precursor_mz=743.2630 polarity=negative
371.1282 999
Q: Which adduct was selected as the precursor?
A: [2M-H]-
Q: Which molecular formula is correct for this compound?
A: C16H24N2O6S
Q: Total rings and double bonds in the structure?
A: 6
Q: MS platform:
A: Bruker timsTOF Pro 2
Q: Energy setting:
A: 20 eV
Q: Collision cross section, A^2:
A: 256.7
